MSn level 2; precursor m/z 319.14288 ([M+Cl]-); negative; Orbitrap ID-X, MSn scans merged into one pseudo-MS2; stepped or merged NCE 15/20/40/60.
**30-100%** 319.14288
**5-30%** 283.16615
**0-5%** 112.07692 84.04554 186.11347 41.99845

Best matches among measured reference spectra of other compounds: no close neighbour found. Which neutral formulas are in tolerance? C12H26F2N2OS (+0.3 ppm), C14H24N2O4 (-0.5 ppm), C15H25FN2S (+4.3 ppm); 6 CHNOPSFCl formulas within 5 ppm. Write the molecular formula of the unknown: C14H24N2O4. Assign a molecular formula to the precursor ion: C14H24ClN2O4-. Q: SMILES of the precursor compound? CC(O)(CO)CNC(=O)C1CCCN(C(=O)C2CC2)C1.
